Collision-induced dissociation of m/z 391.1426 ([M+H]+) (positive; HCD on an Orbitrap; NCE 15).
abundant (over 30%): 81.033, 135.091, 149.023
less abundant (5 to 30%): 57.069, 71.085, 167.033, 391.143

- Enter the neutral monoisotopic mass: 390.1362
- Candidate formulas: C21H18F4N2O (-0.5 ppm), C18H22N4O4S (-2.2 ppm), C17H30Cl2F2OS (-2.4 ppm), C16H16F2N8O2 (-2.8 ppm); 68 CHNOPSFCl formulas within 5 ppm
- From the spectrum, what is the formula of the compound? C18H22N4O4S
- For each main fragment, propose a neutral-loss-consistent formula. 135.091 C8H11N2+, 81.033 C5H5O+
- Annotation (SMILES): Cc1noc(C)c1S(=O)(=O)N(Cc1ccco1)Cc1nn(C)c2c1CCC2
